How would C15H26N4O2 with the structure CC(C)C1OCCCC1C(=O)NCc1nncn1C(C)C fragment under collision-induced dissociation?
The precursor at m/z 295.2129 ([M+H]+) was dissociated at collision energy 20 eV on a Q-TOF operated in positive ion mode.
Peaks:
strong (>30%): 141.1145 [C6H13N4+] 295.2136 [C15H27N4O2+]
medium (5-30%): 99.0672 [C3H7N4+] 127.1125 [C8H15O+] 155.1075 [C9H15O2+] 235.1558 [C12H19N4O+] 253.1670 [C12H21N4O2+] 277.2026 [C15H25N4O+]
weak (<5%): 223.1554 [C11H19N4O+]
